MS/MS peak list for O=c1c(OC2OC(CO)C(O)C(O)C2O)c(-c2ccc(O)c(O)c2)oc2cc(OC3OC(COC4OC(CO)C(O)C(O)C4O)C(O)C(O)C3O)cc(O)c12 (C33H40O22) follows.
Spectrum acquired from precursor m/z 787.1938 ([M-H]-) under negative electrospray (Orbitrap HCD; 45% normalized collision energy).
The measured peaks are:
mz|Int. (%)|assignment
151.0037|7|C7H3O4-
178.9988|4|
271.0251|5|C14H7O6-
299.0199|76|C15H7O7-
300.0278|48|C15H8O7-
301.0357|100|C15H9O7-
313.0361|2|C16H9O7-
343.0465|3|C17H11O8-
463.0889|13|C21H19O12-
